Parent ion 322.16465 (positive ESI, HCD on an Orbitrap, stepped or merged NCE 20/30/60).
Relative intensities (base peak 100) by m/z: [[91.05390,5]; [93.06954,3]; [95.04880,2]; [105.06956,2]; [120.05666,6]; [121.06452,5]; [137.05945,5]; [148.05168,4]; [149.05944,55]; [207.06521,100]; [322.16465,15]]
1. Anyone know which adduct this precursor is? [M+H]+
2. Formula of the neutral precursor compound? C17H23NO5
3. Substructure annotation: carboxylic acid; amide; benzene ring
4. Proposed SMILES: Cc1cc(C(=O)NC(C)C2CCCO2)cc(C)c1OCC(=O)O
